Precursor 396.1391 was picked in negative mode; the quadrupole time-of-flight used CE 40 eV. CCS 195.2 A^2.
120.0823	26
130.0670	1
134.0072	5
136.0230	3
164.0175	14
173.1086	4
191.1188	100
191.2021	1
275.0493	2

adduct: [M-H]-
formula: C21H23N3O3S
smiles: Cc1ccc(C)c(NC(=O)CN(C)C(=O)CN2C(=O)CSc3ccccc32)c1
